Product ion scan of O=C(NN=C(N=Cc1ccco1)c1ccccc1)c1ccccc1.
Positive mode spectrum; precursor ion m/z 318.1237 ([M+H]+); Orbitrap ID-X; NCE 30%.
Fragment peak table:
223.0866:24[C14H11N2O+] 215.0815:5 197.0708:3[C12H9N2O+] 180.0806:4 105.0330:100[C7H5O+] 104.0490:35[C7H6N+] 96.0439:33[C5H6NO+] 94.0282:22[C5H4NO+]
